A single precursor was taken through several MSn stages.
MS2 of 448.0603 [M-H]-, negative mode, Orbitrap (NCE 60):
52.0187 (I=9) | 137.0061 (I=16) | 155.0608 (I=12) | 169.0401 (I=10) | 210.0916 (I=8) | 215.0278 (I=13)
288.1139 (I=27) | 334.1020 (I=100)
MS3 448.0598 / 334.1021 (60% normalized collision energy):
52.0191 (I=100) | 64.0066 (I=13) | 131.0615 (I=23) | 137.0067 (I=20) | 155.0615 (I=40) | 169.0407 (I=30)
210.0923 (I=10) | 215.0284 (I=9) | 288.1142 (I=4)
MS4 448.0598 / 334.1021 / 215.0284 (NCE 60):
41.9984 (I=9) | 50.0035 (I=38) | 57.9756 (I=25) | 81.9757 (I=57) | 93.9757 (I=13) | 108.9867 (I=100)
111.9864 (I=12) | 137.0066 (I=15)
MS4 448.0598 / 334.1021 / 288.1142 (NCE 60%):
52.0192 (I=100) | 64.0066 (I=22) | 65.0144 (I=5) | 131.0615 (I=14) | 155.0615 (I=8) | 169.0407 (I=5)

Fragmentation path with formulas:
C20H16F2N3O3S2-, minus CF2O2S gives C19H16N3OS-, minus CH2S gives C18H14N3O-
FORMULA: C20H17F2N3O3S2
SMILES: Cc1ccc(-n2nc3c(c2NC(=O)c2ccccc2S(=O)(=O)C(F)F)CSC3)cc1
